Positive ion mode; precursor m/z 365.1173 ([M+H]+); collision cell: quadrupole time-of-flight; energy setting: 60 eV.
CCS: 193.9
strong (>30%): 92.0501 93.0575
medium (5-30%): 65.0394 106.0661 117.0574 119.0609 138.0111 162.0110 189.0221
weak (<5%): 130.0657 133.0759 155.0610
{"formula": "C20H17ClN4O", "smiles": "O=C(c1ccnc(-c2ccc(Cl)cc2)n1)N(Cc1cccnc1)C1CC1"}
